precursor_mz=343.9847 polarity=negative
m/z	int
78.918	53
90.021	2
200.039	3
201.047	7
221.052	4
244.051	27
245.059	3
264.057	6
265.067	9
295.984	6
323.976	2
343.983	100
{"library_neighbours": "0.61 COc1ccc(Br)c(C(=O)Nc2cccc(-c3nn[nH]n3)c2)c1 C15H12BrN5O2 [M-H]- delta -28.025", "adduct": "[M-H]-", "formula": "C15H9BrFN3O", "fragments": "265.067 C15H8FN3O-; 244.051 C15H6N3O-; 78.918 Br-", "smiles": "O=c1[nH]c(C=Cc2ccc(Br)c(F)c2)nc2cnccc12", "instrument": "Bruker timsTOF Pro 2", "collision_energy": "40 eV", "ccs": "171.0"}
